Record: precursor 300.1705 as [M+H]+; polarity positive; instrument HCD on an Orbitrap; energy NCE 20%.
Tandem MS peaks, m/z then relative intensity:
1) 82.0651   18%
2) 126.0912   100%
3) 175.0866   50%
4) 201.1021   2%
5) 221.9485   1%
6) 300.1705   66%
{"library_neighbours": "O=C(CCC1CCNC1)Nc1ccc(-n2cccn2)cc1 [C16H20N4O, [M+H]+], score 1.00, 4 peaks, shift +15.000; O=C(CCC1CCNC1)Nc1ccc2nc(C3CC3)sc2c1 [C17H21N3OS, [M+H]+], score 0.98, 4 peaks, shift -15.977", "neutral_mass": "299.1634", "formula": "C17H21N3O2", "smiles": "Cc1ncc(-c2ccc(NC(=O)CCC3CCNC3)cc2)o1"}
